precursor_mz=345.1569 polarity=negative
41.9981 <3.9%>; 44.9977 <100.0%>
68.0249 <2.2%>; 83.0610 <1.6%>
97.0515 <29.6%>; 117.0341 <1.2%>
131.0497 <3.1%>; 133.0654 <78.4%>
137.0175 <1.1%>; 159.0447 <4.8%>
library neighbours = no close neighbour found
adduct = [M+HCOO]-
neutral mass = 300.1586
candidate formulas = C16H20N4O2 (+0.2 ppm), C16H28OS2 (+1.8 ppm), C13H21FN4O3 (-3.6 ppm); 13 CHNOPSFCl formulas within 5 ppm
formula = C16H20N4O2
fragments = 159.0447 C10H7O2-, 133.0654 C9H9O-, 97.0515 C3H5N4-
smiles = n1ncn(C(C)C)c1CNC(=O)C1CCOc2ccccc21
name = N-{[4-(propan-2-yl)-4H-1,2,4-triazol-3-yl]methyl}-3,4-dihydro-2H-1-benzopyran-4-carboxamide
instrument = Orbitrap ID-X
collision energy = NCE 60%
